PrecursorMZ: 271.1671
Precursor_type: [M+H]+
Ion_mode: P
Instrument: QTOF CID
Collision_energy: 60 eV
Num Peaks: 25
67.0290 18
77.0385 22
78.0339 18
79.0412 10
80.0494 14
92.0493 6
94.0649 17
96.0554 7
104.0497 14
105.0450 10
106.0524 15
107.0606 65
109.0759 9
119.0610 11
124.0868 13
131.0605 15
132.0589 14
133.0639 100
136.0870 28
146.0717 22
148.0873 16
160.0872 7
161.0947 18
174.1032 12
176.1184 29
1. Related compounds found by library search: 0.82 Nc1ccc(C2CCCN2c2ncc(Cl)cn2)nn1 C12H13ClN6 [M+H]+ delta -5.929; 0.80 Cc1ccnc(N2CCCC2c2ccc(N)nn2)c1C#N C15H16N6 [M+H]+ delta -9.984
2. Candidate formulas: C14H18N6 (+2.0 ppm), C11H19FN6O (-2.3 ppm), C13H22F4O (-3.2 ppm), C11H24F2N2OS (+7.7 ppm), C9H24FN4O2P (-8.4 ppm); 12 CHNOPSFCl formulas within 10 ppm
3. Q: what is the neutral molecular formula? C14H18N6
4. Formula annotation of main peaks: 176.1184 C10H14N3+; 161.0947 C9H11N3+; 148.0873 C8H10N3+; 146.0717 C8H8N3+; 136.0870 C7H10N3+; 133.0639 C7H7N3+; 107.0606 C6H7N2+; 78.0339 C5H4N+
5. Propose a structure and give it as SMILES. Cc1cc(C)nc(N2CCCC2c2ccc(N)nn2)n1
